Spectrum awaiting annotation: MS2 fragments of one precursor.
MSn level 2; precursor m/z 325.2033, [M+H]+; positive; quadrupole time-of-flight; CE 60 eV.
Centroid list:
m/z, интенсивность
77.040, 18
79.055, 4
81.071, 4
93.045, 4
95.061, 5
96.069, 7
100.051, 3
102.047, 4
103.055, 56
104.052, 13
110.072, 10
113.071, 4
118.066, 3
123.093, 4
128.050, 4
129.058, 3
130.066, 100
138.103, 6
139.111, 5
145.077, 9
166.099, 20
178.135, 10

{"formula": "C19H24N4O", "smiles": "CCc1nnc(CC2CCC(NCc3ccc(C#N)c(C)c3)C2)o1"}
